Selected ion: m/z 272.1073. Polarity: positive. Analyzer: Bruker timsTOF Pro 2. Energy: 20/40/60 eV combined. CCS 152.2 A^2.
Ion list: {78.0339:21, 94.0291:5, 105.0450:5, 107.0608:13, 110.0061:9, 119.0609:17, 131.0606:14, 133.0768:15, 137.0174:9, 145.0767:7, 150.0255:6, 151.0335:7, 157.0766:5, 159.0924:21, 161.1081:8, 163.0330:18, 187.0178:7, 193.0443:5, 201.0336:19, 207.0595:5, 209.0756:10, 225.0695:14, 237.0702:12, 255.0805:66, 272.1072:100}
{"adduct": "[M+H]+", "neutral_mass": "271.0991", "precursor_ion": "C11H18N3O3S+", "fragments": "255.0805 C11H15N2O3S+, 225.0695 C10H13N2O2S+, 163.0330 C8H7N2S+, 159.0924 C10H11N2+, 133.0768 C8H9N2+, 131.0606 C8H7N2+, 119.0609 C7H7N2+, 78.0339 C5H4N+", "neutral_losses": "H3N (ammonia) to 255.0805", "formula": "C11H17N3O3S", "rdbe": "5", "groups": "alcohol, aniline nitrogen, sulfonamide, pyridine, piperidine", "smiles": "NS(=O)(=O)c1cccnc1N1CCCC(CO)C1", "name": "2-[3-(hydroxymethyl)piperidin-1-yl]pyridine-3-sulfonamide"}
